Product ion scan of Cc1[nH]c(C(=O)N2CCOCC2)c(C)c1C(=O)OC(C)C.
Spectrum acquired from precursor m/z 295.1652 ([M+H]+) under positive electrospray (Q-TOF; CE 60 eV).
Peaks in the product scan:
mz,intensity,formula
65.039,154,
67.042,40,C4H5N+
67.055,82,
70.029,239,C3H4NO+
70.065,38,C4H8N+
77.039,86,C6H5+
78.034,32,C5H4N+
79.018,154,C5H3O+
80.050,39,C5H6N+
82.065,163,C5H8N+
88.076,175,C4H10NO+
92.050,427,C6H6N+
94.066,277,C6H8N+
96.045,29,C5H6NO+
120.045,831,C7H6NO+
122.061,277,C7H8NO+
136.040,92,C7H6NO2+
138.055,67,C7H8NO2+
148.040,412,C8H6NO2+
166.050,999,C8H8NO3+
CCS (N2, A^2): 174.4
